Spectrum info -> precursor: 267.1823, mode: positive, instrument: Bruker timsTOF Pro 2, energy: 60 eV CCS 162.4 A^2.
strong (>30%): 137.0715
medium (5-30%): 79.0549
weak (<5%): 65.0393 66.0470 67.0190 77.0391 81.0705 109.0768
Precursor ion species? [M+H]+
Composition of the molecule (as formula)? C13H22N4O2
Report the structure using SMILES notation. Cc1nn(C)c(C)c1C(=O)N1CC(O)C(N(C)C)C1
